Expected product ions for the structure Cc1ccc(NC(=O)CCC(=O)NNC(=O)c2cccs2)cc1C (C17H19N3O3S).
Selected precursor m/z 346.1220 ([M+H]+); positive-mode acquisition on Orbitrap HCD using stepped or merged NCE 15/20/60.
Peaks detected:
	105.070   11 [C8H9+]
	110.990   43 [C5H3OS+]
	120.081   13 [C8H10N+]
	122.096   12 [C8H12N+]
	148.076   11 [C9H10NO+]
	176.107   10 [C11H14NO+]
	204.102   100 [C12H14NO2+]
	225.033   26 [C9H9N2O3S+]
